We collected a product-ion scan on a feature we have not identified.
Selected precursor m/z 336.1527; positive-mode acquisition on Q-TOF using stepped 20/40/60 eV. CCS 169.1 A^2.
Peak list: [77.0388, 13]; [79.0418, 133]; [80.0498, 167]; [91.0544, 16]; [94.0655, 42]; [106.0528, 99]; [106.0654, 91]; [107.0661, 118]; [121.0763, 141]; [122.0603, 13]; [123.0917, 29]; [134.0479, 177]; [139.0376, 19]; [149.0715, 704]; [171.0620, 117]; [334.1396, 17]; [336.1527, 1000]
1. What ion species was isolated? [M+H]+
2. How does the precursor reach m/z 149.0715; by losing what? C9H11F2NO
3. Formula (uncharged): C17H19F2N3O2
4. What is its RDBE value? 9
5. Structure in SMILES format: CC(NC(=O)NCc1cccc(OCC(F)F)c1)c1ccncc1
